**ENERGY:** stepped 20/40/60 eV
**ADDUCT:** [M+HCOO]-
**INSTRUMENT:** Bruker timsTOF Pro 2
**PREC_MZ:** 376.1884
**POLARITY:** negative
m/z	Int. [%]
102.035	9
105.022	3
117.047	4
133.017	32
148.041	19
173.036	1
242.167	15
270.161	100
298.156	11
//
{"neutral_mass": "331.1896", "candidate_formulas": "C18H25N3O3 (+1.8 ppm), C12H27F2N3O5 (-5.1 ppm), C18H25F4N (-6.4 ppm), C15H26F5NO (-9.8 ppm); 24 CHNOPSFCl formulas within 10 ppm", "formula": "C18H25N3O3", "fragments": "270.161 C16H20N3O-, 148.041 C8H6NO2-, 133.017 C7H3NO2-", "smiles": "COc1cc(C#N)ccc1OCC(=O)NCCC1CCN(C)CC1"}
